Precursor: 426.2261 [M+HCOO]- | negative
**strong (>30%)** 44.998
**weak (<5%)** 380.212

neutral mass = 381.2277
candidate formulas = C20H27N7O (+0.5 ppm), C16H32FN3O6 (+1.0 ppm), C17H36FN3OS2 (-1.3 ppm), C19H32ClN5O (-4.3 ppm); 21 CHNOPSFCl formulas within 5 ppm
formula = C20H27N7O
smiles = Cc1nc2c(c(C)nn2C)c(C)c1CC(=O)N1CCCC(Cn2ccnn2)C1
instrument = Orbitrap ID-X
collision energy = NCE 15
